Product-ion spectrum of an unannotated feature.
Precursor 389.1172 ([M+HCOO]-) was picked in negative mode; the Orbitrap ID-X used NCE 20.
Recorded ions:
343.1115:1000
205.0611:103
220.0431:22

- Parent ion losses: CH2O2 (formic acid from the adduct) to 343.1115
- Which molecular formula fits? C18H20N2O3S
- Functional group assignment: amide, methoxy, benzene ring, thiophene
- Elucidated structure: COc1cccc(NC(=O)CNC(=O)c2cc3c(s2)CCCC3)c1
